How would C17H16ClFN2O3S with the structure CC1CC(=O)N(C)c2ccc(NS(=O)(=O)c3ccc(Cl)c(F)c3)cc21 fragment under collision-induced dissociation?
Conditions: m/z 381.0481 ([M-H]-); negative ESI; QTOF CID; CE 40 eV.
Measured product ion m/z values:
m/z: 381.050; int: 1.00; annotation: C17H15ClFN2O3S-
m/z: 302.064; int: 0.87
m/z: 189.103; int: 0.65; annotation: C11H13N2O-
m/z: 192.953; int: 0.49; annotation: C6H3ClFO2S-
m/z: 317.088; int: 0.42
m/z: 365.019; int: 0.27; annotation: C16H11ClFN2O3S-
m/z: 366.026; int: 0.25; annotation: C16H12ClFN2O3S-
m/z: 174.080; int: 0.23; annotation: C10H10N2O-
m/z: 338.031; int: 0.15; annotation: C15H12ClFN2O2S-
m/z: 323.007; int: 0.13; annotation: C14H9ClFN2O2S-
m/z: 144.987; int: 0.11
m/z: 188.096; int: 0.09
m/z: 287.039; int: 0.08
m/z: 351.003; int: 0.07; annotation: C15H9ClFN2O3S-
m/z: 128.992; int: 0.06; annotation: C6H3ClF-
m/z: 301.056; int: 0.06
Collision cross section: 186.6
